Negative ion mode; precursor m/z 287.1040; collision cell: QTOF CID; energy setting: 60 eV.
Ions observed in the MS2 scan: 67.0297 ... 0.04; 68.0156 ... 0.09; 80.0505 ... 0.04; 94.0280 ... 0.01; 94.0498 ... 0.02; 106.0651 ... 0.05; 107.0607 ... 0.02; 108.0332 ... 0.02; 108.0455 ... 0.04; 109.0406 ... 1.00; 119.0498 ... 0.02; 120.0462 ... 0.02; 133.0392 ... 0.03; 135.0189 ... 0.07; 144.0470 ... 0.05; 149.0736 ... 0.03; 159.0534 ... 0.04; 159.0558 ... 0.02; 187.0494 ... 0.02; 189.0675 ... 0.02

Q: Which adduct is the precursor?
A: [M-H]-
Q: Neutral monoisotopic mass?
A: 288.1110
Q: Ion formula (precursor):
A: C15H15N2O4-
Q: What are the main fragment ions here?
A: 144.0470 C9H6NO-; 109.0406 C5H5N2O-; 108.0455 C6H6NO-
Q: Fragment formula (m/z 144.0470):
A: C9H6NO-
Q: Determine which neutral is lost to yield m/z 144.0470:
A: C6H9NO3
Q: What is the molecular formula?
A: C15H16N2O4
Q: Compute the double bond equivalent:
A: 9
Q: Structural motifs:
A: amide, pyridine, furan
Q: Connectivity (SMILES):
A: Cc1occc1C(=O)Nc1ccnc(OC2CCOC2)c1
